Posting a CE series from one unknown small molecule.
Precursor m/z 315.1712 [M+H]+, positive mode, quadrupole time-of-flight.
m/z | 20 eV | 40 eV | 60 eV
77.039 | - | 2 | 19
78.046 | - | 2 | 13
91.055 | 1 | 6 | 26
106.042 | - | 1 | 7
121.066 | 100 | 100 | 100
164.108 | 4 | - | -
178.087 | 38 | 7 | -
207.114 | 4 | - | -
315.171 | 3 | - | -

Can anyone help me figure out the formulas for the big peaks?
178.087 C10H12NO2+; 121.066 C8H9O+; 91.055 C7H7+; 78.046 C6H6+; 77.039 C6H5+
Elemental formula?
C18H22N2O3
Write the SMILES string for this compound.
c1cc(OC)ccc1CNC(=O)N(C)Cc1cccc(OC)c1
Can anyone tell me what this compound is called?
1-[(3-methoxyphenyl)methyl]-3-[(4-methoxyphenyl)methyl]-1-methylurea
